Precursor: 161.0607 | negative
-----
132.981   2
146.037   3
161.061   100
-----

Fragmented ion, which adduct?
[M-H]-
Which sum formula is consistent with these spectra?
C10H10O2
Which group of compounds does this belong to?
Benzenoids / Tetralins
Putative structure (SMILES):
O=C1CCCc2c(O)cccc21
Known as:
5-Hydroxy-1-tetralone
Instrument:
Orbitrap ID-X
Collision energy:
20% (normalized)
